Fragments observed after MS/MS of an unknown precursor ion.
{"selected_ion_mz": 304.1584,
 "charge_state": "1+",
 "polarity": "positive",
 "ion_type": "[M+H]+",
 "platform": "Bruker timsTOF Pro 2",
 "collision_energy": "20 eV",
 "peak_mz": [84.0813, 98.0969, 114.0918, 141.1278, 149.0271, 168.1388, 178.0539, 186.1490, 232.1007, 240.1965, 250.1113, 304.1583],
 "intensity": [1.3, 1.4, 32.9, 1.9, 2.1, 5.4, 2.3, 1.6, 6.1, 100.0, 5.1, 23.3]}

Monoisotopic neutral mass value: 303.1504. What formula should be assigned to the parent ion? C14H26NO4S+. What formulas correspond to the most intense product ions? 250.1113 C10H20NO4S+, 232.1007 C10H18NO3S+, 114.0918 C6H12NO+. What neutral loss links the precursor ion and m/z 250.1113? C4H6. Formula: C14H25NO4S. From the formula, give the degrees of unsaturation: 3. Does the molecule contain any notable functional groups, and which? sulfonamide, piperidine. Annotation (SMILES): O=S(=O)(CC1CCOC1)N1CCCC(OCC2CC2)C1.
